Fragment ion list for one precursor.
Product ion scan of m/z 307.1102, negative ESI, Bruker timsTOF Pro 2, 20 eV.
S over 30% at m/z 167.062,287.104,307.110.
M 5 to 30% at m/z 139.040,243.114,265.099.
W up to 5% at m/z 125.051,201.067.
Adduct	[M-H]-
Formula	C15H17FN2O4
Smiles	CC(=O)Nc1ccc(F)c(NC(=O)C2CCC(C(=O)O)C2)c1
